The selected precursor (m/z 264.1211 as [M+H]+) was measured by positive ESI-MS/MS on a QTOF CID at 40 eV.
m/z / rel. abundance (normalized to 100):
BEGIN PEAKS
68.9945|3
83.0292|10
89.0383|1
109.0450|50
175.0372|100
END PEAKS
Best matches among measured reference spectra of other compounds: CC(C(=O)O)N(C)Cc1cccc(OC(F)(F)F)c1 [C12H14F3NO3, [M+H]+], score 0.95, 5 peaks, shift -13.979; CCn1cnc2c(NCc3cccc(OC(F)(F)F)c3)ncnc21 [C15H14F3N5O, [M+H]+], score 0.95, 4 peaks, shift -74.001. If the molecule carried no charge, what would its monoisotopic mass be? 263.1133. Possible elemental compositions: C12H16F3NO2 (+1.9 ppm), C15H15F2NO (+6.3 ppm), C14H17NO4 (-7.4 ppm), C5H13F4N7O (+7.8 ppm); 16 CHNOPSFCl formulas within 10 ppm. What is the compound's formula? C12H16F3NO2. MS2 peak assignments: 175.0372 C8H6F3O+. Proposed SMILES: CCC(CO)NCc1cccc(OC(F)(F)F)c1. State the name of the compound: (2S)-2-({[3-(trifluoromethoxy)phenyl]methyl}amino)butan-1-ol.
